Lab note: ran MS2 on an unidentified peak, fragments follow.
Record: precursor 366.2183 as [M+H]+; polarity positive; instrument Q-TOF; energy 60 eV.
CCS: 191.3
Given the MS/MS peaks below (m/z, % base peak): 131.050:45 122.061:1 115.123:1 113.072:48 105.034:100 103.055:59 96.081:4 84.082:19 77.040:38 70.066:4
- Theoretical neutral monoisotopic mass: 365.2103
- Formula, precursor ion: C22H28N3O2+
- Formula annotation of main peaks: 131.050 C9H7O+, 113.072 C5H9N2O+, 105.034 C7H5O+, 103.055 C8H7+, 96.081 C6H10N+, 84.082 C5H10N+, 77.040 C6H5+, 70.066 C4H8N+
- The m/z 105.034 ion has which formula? C7H5O+
- Name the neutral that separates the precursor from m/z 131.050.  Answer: C13H21N3O
- Are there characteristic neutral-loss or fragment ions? 105.034 = benzoyl; 84.082 = tetrahydropyridinium (piperidine type); 77.040 = phenyl
- What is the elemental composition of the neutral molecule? C22H27N3O2
- Ring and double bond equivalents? 11
- Groups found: amide, secondary amine, benzene ring, piperidine
- Structure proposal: CNC1CCN(C(=O)CC(NC(=O)c2ccccc2)c2ccccc2)CC1
